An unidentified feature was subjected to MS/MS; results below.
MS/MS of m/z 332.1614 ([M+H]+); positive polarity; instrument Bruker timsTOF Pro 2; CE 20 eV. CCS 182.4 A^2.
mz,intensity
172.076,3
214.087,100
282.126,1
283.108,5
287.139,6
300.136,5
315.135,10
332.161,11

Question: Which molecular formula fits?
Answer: C17H21N3O4
Question: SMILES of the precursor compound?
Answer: COCC(NC(=O)CCc1ncc(-c2ccc(C)cc2)o1)C(N)=O
